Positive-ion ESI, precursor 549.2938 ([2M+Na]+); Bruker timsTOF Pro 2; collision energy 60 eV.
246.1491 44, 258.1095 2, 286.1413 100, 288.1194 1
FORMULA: C15H21NO3
GROUPS: amide; alcohol; methoxy; benzene ring; piperidine
SMILES: O=C(c1ccc(OC)cc1)N1CCCC(C)C1CO
NAME: [1-(4-methoxybenzoyl)-3-methylpiperidin-2-yl]methanol
